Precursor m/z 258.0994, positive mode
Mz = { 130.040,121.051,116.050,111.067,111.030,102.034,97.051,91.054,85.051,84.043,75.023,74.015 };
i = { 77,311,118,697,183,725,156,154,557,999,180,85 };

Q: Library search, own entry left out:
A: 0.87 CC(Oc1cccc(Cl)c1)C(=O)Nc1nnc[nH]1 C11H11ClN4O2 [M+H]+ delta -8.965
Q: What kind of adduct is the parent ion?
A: [M+H]+
Q: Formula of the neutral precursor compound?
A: C12H11N5O2
Q: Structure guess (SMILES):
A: CC(Oc1ccc(C#N)cc1)C(=O)Nc1nnc[nH]1
Q: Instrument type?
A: Bruker timsTOF Pro 2
Q: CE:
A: 60 eV
Q: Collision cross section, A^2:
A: 170.3
